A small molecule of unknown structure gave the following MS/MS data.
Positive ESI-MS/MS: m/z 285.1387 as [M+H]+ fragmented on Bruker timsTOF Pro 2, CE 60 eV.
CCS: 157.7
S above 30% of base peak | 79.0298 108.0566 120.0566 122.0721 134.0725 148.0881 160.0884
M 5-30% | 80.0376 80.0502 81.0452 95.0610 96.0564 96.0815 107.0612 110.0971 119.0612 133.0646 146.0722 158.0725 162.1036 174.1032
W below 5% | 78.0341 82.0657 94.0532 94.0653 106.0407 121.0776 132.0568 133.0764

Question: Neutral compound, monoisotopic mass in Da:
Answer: 284.1307
Question: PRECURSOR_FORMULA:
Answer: C12H21N4O2S+
Question: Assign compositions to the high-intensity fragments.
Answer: 160.0884 C9H10N3+; 134.0725 C7H8N3+; 122.0721 C6H8N3+; 108.0566 C5H6N3+; 79.0298 C4H3N2+
Question: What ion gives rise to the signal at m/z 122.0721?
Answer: C6H8N3+
Question: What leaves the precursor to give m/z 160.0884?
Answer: C3H11NO2S
Question: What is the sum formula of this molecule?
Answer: C12H20N4O2S
Question: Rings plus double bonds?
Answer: 5
Question: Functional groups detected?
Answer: aniline nitrogen; sulfonamide; piperidine; pyrimidine
Question: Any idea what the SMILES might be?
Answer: CN(CC1CCCN(c2ncccn2)C1)S(C)(=O)=O
Question: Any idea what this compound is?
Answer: N-methyl-N-{[1-(pyrimidin-2-yl)piperidin-3-yl]methyl}methanesulfonamide
